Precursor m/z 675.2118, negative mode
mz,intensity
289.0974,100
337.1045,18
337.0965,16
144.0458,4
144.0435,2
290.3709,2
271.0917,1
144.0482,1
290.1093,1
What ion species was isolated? [2M-H]-
Molecular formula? C19H18N2O2S
Functional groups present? amide, thioether, benzene ring, pyridine
2D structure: c1cccc(C(CSC)NC(=O)c2cc3ccccc3c(=O)[nH]2)c1
Instrument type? Bruker timsTOF Pro 2
CE: 40 eV
Collision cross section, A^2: 250.9
